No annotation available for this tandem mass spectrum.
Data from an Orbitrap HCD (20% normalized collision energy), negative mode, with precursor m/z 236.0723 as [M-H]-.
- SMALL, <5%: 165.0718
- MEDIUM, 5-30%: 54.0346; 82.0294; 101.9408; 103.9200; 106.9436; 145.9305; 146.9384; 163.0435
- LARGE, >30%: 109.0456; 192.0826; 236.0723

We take [M-H]-, so the intact neutral weighs 236.0723 + 1.0073 = 237.0796 Da.
There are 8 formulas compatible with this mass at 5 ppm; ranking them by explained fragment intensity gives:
C12H12FNO3 -2.3 ppm, 76%
C6H13FN5O2P +2.1 ppm, 45%
C7H13ClFN5O +1.3 ppm, 36%
C10H14F3NS -1.4 ppm, 33%
C12H12FNO3 (-2.3 ppm, RDBE 7) gives the best fit to the product ions.
Reading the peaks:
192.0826 C11H11FNO-, loss of carbon dioxide (CO2)
163.0435 C9H6FNO-, loss of C3H5O2
109.0456 C7H6F-, loss of C5H5NO3
82.0294 C4H4NO-, loss of C8H7FO2
54.0346 C3H4N-, loss of C9H7FO3
Proposed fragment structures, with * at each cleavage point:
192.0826 *C1(NC(=O)c2cc(C)cc(F)c2)CC1
109.0456 *c1cc(C)cc(F)c1
54.0346 *NC1(*)CC1
It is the C12H12FNO3 compound drawn as Cc1cc(F)cc(C(=O)NC2(C(=O)O)CC2)c1.
